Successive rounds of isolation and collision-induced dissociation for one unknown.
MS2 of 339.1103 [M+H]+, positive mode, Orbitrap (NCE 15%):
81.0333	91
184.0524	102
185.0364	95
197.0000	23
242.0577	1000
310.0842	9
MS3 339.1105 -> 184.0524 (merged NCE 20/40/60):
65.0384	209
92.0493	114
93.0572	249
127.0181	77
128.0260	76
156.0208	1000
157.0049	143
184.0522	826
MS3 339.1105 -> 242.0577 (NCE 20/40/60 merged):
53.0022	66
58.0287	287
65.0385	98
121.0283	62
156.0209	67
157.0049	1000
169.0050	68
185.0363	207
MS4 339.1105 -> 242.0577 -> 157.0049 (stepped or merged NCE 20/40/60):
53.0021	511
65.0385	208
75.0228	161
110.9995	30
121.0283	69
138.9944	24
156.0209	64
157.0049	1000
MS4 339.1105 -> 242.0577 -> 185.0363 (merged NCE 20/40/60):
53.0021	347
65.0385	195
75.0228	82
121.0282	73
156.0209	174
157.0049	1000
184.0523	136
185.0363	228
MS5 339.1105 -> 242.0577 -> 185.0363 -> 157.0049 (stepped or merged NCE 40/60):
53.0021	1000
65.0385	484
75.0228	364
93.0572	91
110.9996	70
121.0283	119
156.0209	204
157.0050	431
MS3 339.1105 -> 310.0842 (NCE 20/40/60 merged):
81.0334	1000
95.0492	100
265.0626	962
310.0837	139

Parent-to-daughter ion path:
C16H20ClN2O4+ -(C7H9NO3)-> C9H11ClNO+
C16H20ClN2O4+ -(C5H7NO)-> C11H13ClNO3+ -(C2H3NO)-> C9H10ClO2+ -(C2H4)-> C7H6ClO2+
C16H20ClN2O4+ -(CH3N)-> C15H17ClNO4+
FORMULA: C16H19ClN2O4
SMILES: CCOc1cc(CNCc2ccco2)cc(Cl)c1OCC(N)=O
NAME: 2-(2-chloro-6-ethoxy-4-{[(furan-2-ylmethyl)amino]methyl}phenoxy)acetamide
